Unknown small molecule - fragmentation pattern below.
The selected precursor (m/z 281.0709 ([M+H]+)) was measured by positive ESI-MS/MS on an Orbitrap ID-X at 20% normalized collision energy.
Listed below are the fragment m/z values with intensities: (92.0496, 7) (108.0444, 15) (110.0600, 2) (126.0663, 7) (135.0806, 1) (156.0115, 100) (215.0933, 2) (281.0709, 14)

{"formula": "C11H12N4O3S", "name": "Sulfalene", "smiles": "COc1nccnc1NS(=O)(=O)c1ccc(N)cc1"}
